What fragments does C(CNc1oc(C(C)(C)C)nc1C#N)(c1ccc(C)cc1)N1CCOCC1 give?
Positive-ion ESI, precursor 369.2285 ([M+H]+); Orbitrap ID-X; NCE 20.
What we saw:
199.0861 100
88.0752 91 C4H10NO+
369.2277 38 C21H29N4O2+
282.1594 20 C17H20N3O+
171.0913 16 C11H11N2+
156.0802 14 C11H10N+
144.0803 4 C10H10N+
